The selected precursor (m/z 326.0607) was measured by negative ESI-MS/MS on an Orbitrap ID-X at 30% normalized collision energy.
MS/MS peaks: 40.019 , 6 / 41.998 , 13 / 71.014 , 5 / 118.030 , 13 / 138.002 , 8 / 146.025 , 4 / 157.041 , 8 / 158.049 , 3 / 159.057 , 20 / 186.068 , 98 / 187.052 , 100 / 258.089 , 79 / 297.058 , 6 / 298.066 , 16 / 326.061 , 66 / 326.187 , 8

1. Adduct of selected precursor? [M-H]-
2. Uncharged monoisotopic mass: 327.0678
3. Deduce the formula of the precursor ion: C16H12N3O3S-
4. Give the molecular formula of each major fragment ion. 298.066 C15H12N3O2S-; 187.052 C10H7N2O2-; 186.068 C10H8N3O-; 159.057 C9H7N2O-; 41.998 CNO-
5. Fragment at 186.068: C10H8N3O-
6. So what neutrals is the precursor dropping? CO (carbon monoxide) to 298.066
7. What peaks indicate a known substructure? 41.998 = cyanate
8. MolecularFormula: C16H13N3O3S
9. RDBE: 12
10. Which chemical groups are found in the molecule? amide; benzene ring; thiophene; pyrazole
11. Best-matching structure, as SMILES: O=C(NCc1ccsc1)c1cc(-c2ccc3c(c2)OCO3)n[nH]1
